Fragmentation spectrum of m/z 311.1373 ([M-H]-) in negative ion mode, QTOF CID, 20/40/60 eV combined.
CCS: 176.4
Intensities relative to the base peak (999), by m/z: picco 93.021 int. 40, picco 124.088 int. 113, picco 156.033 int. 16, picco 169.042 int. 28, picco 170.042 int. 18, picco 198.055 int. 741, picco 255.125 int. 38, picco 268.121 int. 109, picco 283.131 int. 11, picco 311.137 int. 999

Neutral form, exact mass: 312.1447
Elemental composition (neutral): C14H16N8O
Predicted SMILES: CC(C)(C)n1cnc(C(=O)Nc2ccccc2-c2nn[nH]n2)n1
